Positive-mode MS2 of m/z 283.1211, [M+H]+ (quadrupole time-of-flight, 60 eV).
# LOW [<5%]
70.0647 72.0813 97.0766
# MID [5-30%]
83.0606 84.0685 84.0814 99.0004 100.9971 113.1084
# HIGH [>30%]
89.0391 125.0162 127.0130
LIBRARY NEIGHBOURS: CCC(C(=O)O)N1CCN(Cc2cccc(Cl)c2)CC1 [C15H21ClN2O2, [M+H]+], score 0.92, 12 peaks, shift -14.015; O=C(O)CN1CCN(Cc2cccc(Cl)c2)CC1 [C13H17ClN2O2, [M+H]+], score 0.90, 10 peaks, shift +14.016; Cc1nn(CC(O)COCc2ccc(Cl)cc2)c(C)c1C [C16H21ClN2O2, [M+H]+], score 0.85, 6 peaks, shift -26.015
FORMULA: C14H19ClN2O2
FRAGMENTS: 125.0162 C7H6Cl+, 113.1084 C6H13N2+, 89.0391 C7H5+, 84.0685 C4H8N2+, 83.0606 C4H7N2+
DIAGNOSTIC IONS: 125.0162 = chlorobenzyl
SMILES: CC(C(=O)O)N1CCN(Cc2cccc(Cl)c2)CC1
